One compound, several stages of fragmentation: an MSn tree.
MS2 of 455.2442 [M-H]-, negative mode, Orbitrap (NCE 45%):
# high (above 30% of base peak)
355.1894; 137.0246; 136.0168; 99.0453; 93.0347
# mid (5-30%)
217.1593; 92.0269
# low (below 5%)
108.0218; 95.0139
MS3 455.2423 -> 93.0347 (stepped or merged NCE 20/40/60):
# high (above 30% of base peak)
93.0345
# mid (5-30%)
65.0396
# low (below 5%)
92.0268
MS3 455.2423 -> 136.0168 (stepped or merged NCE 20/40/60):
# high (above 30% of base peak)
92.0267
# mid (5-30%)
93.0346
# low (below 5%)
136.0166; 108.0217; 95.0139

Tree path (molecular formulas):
C27H35O6- -(C21H30O5)-> C6H5O-
C27H35O6- -(C20H31O3)-> C7H4O3-
Formula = C27H36O6
Class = Prenol lipids / Sesquiterpenoids
Smiles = CC=C(C)C(=O)OC1C=C(C)CC(OC(=O)c2ccc(O)cc2)C2C1(C)CCC2(O)C(C)C
